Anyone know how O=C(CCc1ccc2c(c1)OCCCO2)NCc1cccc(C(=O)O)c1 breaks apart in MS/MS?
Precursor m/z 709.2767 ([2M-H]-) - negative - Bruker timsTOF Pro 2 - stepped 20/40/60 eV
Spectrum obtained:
135.0449 : 41 (C8H7O2-) / 282.1133 : 89 (C17H16NO3-) / 354.1349 : 1000 (C20H20NO5-)
CCS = 246.6
